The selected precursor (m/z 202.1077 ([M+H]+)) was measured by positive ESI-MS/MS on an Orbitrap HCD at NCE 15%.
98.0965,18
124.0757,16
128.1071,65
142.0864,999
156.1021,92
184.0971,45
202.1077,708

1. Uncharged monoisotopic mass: 201.1001
2. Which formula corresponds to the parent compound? C9H15NO4
3. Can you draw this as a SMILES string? COC1CCCCN(CC(=O)O)C1=O
